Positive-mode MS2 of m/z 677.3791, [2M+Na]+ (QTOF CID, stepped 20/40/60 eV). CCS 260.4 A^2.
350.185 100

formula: C19H25N3O2
